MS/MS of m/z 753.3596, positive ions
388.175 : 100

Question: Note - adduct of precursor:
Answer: [2M+Na]+
Question: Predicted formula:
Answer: C20H23N5O2
Question: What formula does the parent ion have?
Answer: C40H46N10NaO4+
Question: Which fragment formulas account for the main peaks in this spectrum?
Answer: 388.175 C20H23N5NaO2+
Question: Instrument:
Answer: Bruker timsTOF Pro 2
Question: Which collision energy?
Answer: 20 eV
Question: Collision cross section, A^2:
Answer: 274.7
